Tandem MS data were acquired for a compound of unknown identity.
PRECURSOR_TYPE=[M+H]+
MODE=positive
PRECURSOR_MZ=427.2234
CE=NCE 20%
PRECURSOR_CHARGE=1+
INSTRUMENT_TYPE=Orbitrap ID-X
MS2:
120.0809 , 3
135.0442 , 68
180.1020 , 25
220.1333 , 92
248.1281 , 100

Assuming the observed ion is [M+H]+, M is 427.2234 - 1.0073 = 426.2161 Da.
The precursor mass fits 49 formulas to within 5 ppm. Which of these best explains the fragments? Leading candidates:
C17H30N8O3S -0.1 ppm, 100%
C21H31FN2O6 -1.2 ppm, 100%
C24H30N2O5 +1.5 ppm, 100%
C19H31ClN6O3 +3.5 ppm, 100%
Coverage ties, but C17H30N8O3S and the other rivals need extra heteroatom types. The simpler C24H30N2O5 is right (+1.5 ppm; RDBE 11).
Reading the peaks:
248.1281 C14H18NO3+, loss of C10H13NO2
220.1333 C13H18NO2+, loss of C11H13NO3
180.1020 C10H14NO2+, loss of C14H17NO3
135.0442 C8H7O2+, loss of C16H24N2O3; methylenedioxybenzyl or methoxybenzoyl
120.0809 C8H10N+, loss of C16H21NO5; phenylalanine immonium
Fragment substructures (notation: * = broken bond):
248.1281 *C(=O)C(CC(C)C)NC(=O)c1ccc(OC)cc1
220.1333 *C(CC(C)C)NC(=O)c1ccc(OC)cc1
180.1020 *NC(Cc1ccccc1)C(=O)OC
135.0442 *C(=O)c1ccc(OC)cc1
Pretty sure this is COC(=O)C(Cc1ccccc1)NC(=O)C(CC(C)C)NC(=O)c1ccc(OC)cc1 - formula checks out as C24H30N2O5.
